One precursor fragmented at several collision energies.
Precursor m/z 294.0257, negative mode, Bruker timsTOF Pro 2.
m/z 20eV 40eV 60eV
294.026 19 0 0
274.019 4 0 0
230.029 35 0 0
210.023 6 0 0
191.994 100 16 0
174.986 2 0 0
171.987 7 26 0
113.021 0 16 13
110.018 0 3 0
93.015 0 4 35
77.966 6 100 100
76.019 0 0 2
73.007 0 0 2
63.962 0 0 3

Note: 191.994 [C6H4F2NO2S-] is the top peak at low CE, replaced by 77.966 [NO2S-] once the energy is high.
{"adduct": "[M-H]-", "fragments": "230.029 C9H9FNO3S-, 191.994 C6H4F2NO2S-, 171.987 C6H3FNO2S-, 113.021 C6H3F2-, 93.015 C6H2F-, 77.966 NO2S-", "formula": "C10H11F2NO5S", "smiles": "CC(O)(CNS(=O)(=O)c1c(F)cccc1F)C(=O)O"}
